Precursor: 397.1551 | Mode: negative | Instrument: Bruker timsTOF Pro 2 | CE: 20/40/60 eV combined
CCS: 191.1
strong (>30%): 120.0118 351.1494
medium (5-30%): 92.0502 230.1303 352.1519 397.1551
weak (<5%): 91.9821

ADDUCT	[M+HCOO]-
FORMULA	C16H24N4O3S
GROUPS	sulfonamide; urea; pyridine; piperidine
SMILES	O=C(NCCc1ccncc1)N1CCCC(N2CCCS2(=O)=O)C1
NAME	3-(1,1-dioxo-1lambda6,2-thiazolidin-2-yl)-N-[2-(pyridin-4-yl)ethyl]piperidine-1-carboxamide
